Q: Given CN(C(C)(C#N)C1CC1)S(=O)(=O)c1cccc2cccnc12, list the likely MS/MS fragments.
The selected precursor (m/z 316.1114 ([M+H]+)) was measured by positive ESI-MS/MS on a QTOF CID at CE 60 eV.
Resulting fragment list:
1) 74.017;0.09
2) 75.022;0.06 "C6H3+"
3) 77.039;0.36 "C6H5+"
4) 101.040;0.15
5) 104.051;0.14 "C7H6N+"
6) 106.066;0.23 "C7H8N+"
7) 106.069;0.06
8) 116.050;0.14
9) 117.059;0.10 "C5H11NS+"
10) 128.050;1.00 "C9H6N+"
11) 132.078;0.17
12) 132.084;0.15
CCS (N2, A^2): 164.5
